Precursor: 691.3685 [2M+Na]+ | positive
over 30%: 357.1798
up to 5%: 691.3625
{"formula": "C18H26N2O4", "instrument": "Bruker timsTOF Pro 2", "collision_energy": "20 eV", "ccs": "251.9"}
